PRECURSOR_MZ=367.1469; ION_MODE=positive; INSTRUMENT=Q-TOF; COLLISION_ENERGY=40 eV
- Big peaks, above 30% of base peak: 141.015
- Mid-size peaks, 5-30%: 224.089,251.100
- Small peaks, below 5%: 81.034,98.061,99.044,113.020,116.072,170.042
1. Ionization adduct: [M+H]+
2. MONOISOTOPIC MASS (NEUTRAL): 366.1391
3. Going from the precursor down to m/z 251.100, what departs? C5H8O3
4. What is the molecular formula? C18H20F2N2O4
5. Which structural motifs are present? carboxylic acid, amide, benzene ring, piperidine, aryl fluoride
6. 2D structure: O=C(NCC1(C(=O)O)CC1)C1CCN(C(=O)c2ccc(F)cc2F)CC1
7. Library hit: 1-({[1-(2,4-difluorobenzoyl)piperidin-4-yl]formamido}methyl)cyclopropane-1-carboxylic acid
